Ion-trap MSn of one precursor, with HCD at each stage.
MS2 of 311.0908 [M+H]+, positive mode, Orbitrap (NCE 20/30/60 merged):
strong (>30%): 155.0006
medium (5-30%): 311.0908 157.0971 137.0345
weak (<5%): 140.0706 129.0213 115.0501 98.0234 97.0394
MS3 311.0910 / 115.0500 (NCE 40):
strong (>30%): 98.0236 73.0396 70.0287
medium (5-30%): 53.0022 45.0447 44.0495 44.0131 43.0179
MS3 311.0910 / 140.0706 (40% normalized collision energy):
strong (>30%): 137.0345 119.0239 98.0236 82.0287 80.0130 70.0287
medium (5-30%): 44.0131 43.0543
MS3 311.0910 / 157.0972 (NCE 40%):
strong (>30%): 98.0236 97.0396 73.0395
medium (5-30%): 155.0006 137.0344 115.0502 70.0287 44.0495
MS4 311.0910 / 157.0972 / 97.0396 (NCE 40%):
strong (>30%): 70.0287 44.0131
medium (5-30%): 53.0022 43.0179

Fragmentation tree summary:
C13H16ClN4O3+, minus C9H9ClN2O gives C4H7N2O2+
C13H16ClN4O3+, minus C6H6ClN3O gives C7H10NO2+
C13H16ClN4O3+, minus C6H3ClN2O gives C7H13N2O2+, minus C3H8O gives C4H5N2O+
Give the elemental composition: C13H15ClN4O3. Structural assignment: CC(C)N1C(=O)CC(NC(=O)Nc2cncc(Cl)c2)C1=O.
